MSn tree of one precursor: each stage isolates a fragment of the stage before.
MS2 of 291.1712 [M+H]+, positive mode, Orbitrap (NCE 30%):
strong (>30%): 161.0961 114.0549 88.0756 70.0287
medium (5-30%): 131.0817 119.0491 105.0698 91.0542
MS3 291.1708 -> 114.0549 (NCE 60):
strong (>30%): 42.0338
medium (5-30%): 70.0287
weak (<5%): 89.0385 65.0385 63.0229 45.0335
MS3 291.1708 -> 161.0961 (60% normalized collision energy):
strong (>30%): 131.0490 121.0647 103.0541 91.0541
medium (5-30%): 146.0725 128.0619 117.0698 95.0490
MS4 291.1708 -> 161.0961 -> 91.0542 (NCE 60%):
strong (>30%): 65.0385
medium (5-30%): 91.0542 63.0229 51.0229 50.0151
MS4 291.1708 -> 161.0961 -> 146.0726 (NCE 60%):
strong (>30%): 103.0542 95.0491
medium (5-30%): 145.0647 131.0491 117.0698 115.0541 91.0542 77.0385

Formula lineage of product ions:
C16H23N2O3+ -(C11H15NO)-> C5H8NO2+
C16H23N2O3+ -(C5H10N2O2)-> C11H13O+ -(C4H6O)-> C7H7+
C16H23N2O3+ -(C5H10N2O2)-> C11H13O+ -(CH3)-> C10H10O+
Formula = C16H22N2O3
Smiles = COc1ccccc1C1(CNC(=O)N2CCOCC2)CC1
